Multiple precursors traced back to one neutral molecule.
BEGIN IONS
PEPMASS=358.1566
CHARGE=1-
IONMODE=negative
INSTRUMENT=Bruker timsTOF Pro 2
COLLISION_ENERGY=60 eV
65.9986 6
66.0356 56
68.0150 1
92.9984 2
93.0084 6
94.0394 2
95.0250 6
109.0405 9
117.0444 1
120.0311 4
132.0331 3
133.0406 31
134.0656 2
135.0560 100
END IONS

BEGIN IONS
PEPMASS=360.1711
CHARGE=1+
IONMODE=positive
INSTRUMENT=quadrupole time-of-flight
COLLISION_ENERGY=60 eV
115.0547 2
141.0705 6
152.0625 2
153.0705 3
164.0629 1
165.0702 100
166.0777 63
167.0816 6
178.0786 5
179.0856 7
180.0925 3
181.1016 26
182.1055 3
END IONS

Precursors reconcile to 359.1639 from 358.1566 as [M-H]-, 359.1638 from 360.1711 as [M+H]+.
- Which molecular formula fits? C22H21N3O2
- Which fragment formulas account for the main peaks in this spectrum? from the [M+H]+ precursor, 181.1016 C14H13+; 179.0856 C14H11+; 178.0786 C14H10+; 166.0777 C13H10+; 165.0702 C13H9+
- Canonical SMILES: Cc1cccc(-c2cccc(CNC(=O)c3cc(=O)[nH]c(C4CC4)n3)c2)c1
- Identified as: 2-cyclopropyl-N-({3'-methyl-[1,1'-biphenyl]-3-yl}methyl)-6-oxo-1,6-dihydropyrimidine-4-carboxamide
